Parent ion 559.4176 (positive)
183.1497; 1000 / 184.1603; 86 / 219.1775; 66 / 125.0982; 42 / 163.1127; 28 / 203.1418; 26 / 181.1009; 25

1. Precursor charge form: [2M+H]+
2. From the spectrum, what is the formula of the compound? C14H25N5O
3. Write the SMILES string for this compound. CCc1nncn1CCNC(=O)N1CCCC(C)CC1
4. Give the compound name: N-[2-(3-ethyl-4H-1,2,4-triazol-4-yl)ethyl]-4-methylazepane-1-carboxamide
5. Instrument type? Bruker timsTOF Pro 2
6. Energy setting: 60 eV
7. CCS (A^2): 240.7
